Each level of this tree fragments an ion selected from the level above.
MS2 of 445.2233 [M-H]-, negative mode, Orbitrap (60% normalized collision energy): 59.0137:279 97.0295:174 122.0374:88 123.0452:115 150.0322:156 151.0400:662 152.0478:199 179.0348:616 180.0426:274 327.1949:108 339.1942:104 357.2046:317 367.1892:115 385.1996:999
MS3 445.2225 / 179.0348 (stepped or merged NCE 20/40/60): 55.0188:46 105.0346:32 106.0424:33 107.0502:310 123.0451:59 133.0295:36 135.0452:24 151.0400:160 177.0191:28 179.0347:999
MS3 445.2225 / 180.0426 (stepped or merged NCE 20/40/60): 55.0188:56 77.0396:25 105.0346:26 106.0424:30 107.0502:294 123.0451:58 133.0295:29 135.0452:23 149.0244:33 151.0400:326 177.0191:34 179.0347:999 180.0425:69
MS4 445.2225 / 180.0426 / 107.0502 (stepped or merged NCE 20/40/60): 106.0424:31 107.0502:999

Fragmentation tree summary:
C25H33O7-, minus C16H26O3 gives C9H7O4-
C25H33O7-, minus C16H25O3 gives C9H8O4-, minus C2HO3 gives C7H7O-
Formula: C25H34O7
Is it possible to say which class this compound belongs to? Organoheterocyclic compounds > Benzofurans
Assigned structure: CC(=O)OC1C(O)CC2(C)C(CCC(C)C23Cc2c(O)cc(CO)c(C=O)c2O3)C1(C)C
Genus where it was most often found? Stachybotrys
